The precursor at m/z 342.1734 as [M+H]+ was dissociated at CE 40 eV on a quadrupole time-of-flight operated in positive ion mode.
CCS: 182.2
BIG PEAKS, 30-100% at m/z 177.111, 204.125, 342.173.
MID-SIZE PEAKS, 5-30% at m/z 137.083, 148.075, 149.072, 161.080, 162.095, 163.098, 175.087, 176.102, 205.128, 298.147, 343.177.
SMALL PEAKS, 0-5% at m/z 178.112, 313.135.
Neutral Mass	341.1652
Precursor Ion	C18H21FN5O+
Fragments	313.135 C16H16FN5O+; 298.147 C16H17FN5+; 204.125 C10H14N5+; 148.075 C9H10NO+
Formula	C18H20FN5O
Rdbe	11
Groups	aniline nitrogen; benzene ring; morpholine; pyrimidine; aryl fluoride
Smiles	CCCc1cc(N2CCOC(c3ccccc3F)C2)n2ncnc2n1
Name	2-(2-fluorophenyl)-4-{5-propyl-[1,2,4]triazolo[1,5-a]pyrimidin-7-yl}morpholine
